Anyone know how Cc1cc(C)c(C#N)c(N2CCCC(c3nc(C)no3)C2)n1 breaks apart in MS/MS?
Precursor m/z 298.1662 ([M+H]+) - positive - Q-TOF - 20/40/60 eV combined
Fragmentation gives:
strong (>30%): 298.1669
medium (5-30%): 131.0614 148.0879 149.0729 151.0875 174.1035 186.1035 214.1347
weak (<5%): 77.0392 94.0658 104.0501 160.0876 172.0892 224.1189 242.1305
Collision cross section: 167.5
